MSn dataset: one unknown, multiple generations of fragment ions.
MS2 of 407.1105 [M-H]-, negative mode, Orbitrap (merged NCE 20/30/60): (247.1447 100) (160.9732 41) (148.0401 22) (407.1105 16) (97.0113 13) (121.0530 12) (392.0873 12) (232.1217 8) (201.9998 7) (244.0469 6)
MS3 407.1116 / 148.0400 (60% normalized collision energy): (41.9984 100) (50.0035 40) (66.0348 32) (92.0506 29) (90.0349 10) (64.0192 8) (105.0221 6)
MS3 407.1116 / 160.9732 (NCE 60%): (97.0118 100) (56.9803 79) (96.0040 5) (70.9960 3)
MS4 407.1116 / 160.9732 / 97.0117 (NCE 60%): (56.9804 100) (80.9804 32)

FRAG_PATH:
C19H23N2O4S2-, minus C11H17NO2S2 gives C8H6NO2-
C19H23N2O4S2-, minus C14H18N2O2 gives C5H5O2S2-, minus O2S gives C5H5S-
- Which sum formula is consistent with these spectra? C19H24N2O4S2
- Give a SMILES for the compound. COc1ccc(NC(=O)C2CCCN(S(=O)(=O)c3ccc(C)s3)C2)cc1C
